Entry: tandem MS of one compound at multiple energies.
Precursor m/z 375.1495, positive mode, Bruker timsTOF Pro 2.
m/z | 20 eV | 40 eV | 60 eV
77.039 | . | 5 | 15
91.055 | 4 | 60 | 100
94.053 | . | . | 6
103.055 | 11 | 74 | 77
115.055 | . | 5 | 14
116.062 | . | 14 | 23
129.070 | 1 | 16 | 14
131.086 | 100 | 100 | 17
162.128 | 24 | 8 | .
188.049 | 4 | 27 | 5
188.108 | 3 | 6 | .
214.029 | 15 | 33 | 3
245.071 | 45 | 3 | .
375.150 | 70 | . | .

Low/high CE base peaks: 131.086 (C10H11+) / 91.055 (C7H7+).
Question: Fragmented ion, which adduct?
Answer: [M+H]+
Question: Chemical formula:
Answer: C18H22N4O3S
Question: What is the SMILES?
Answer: CNS(=O)(=O)c1ccc(NC(=O)N(C)CC2(c3ccccc3)CC2)nc1
Question: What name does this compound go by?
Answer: 3-methyl-1-[5-(methylsulfamoyl)pyridin-2-yl]-3-[(1-phenylcyclopropyl)methyl]urea
